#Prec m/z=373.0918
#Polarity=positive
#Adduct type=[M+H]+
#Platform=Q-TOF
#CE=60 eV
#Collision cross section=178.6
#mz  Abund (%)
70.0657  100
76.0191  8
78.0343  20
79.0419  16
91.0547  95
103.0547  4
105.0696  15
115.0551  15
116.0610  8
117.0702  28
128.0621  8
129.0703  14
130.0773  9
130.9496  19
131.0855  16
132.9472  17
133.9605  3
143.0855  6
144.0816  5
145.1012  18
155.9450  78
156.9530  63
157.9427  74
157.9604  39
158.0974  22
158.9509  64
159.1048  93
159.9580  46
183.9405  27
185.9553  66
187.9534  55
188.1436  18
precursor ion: C19H22BrN2O+
fragments: 185.9553 C6H5BrNO+; 159.1048 C11H13N+; 155.9450 C5H3BrN+; 91.0547 C7H7+; 70.0657 C4H8N+
formula: C19H21BrN2O
rdbe: 10
groups: amide; benzene ring; pyridine; pyrrolidine; aryl bromide
smiles: CCC(c1ccccc1)C1CCCN1C(=O)c1cncc(Br)c1
